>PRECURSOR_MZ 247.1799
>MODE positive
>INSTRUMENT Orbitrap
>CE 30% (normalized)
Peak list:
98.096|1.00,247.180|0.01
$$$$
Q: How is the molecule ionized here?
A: [M+H]+
Q: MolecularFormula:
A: C15H22N2O
Q: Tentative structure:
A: Cc1cccc(C)c1NC(=O)C1CCCCN1C
Q: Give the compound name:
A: mepivacaine
